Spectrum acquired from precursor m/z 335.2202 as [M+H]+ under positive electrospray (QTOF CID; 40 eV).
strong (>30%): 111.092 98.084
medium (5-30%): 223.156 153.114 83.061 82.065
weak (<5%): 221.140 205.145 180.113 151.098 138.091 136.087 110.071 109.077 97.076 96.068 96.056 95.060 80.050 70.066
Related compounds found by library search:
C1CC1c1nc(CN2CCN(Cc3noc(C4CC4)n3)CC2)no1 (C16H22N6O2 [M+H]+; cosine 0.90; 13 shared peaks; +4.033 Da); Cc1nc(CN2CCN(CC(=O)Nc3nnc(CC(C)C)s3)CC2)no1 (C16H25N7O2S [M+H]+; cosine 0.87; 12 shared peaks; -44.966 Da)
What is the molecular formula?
C16H26N6O2
Loss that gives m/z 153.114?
C9H14N2O2
Does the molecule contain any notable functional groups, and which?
tertiary amine, piperazine
Structure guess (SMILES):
CCCc1nc(CN2CCN(Cc3noc(CCC)n3)CC2)no1
